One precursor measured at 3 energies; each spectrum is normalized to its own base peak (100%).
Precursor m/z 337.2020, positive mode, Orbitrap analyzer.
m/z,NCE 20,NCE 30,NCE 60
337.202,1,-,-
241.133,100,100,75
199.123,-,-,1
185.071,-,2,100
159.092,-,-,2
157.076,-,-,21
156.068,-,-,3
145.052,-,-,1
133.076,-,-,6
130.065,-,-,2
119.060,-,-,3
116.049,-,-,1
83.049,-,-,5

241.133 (C15H17N2O+) rules the low-energy spectrum, and 185.071 (C11H9N2O+) rules the high-energy one.
Q: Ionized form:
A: [M+H]+
Q: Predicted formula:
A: C20H24N4O
Q: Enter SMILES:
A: C1(c2cnn(C)c2C)Nc2ccccc2NC2=C1C(=O)CC(C)(C)C2
